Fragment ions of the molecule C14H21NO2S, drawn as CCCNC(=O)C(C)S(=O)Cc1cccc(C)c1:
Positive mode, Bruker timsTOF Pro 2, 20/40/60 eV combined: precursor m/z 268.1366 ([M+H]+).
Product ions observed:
77.0395, 11; 79.0552, 9; 103.0552, 9; 105.0709, 100; 137.0427, 3
